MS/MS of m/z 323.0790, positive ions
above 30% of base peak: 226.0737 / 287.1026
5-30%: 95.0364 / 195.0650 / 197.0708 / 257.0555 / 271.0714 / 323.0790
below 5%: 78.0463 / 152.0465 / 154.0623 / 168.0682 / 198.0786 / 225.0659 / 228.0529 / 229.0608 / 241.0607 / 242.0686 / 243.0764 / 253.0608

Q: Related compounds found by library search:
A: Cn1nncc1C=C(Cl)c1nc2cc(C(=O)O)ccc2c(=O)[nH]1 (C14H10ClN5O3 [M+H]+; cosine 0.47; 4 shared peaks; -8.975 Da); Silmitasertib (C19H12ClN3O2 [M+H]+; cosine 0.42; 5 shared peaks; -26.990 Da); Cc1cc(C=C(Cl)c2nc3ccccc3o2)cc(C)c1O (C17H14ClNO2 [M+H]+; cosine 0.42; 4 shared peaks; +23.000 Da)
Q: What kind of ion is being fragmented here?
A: [M+H]+
Q: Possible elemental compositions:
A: C12H19Cl2F3O2 (+0.9 ppm), C15H15ClN2O4 (-1.0 ppm), C6H14ClF3N8S (+4.5 ppm), C16H10N4O4 (+4.7 ppm); 37 CHNOPSFCl formulas within 5 ppm
Q: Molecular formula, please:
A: C15H15ClN2O4
Q: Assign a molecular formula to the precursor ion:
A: C15H16ClN2O4+
Q: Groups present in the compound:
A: amide, methoxy, benzene ring, pyridine, aryl chloride
Q: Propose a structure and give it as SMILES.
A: COc1cc(C(=O)Nc2cccc(Cl)n2)cc(OC)c1OC
Q: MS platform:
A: Orbitrap ID-X, MSn scans merged into one pseudo-MS2
Q: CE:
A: stepped or merged NCE 20/30/40/60
